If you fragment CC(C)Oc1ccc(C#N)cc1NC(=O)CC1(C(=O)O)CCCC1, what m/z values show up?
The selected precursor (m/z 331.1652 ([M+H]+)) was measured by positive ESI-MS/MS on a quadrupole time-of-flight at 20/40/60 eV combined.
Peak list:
INTENSE [>30%]:
135.056 [C7H7N2O+], 177.103 [C10H13N2O+], 243.114 [C14H15N2O2+], 271.109 [C15H15N2O3+]
MODERATE [5-30%]:
81.070 [C6H9+], 105.045 [C6H5N2+], 109.065 [C7H9O+], 127.076 [C7H11O2+], 133.040 [C7H5N2O+], 161.036 [C8H5N2O2+], 201.103 [C12H13N2O+], 225.103 [C14H13N2O+], 313.156 [C18H21N2O3+]
FAINT [<5%]:
80.050, 83.086 [C6H11+], 159.056 [C9H7N2O+]
